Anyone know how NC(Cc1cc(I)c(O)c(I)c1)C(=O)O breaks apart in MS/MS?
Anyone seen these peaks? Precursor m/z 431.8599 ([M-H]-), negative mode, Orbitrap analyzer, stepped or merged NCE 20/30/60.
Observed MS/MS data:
strong (>30%): 126.904
medium (5-30%): 259.957 [C8H7INO-] 431.861 [C9H8I2NO3-]
weak (<5%): 370.844 [C8H5I2O-]
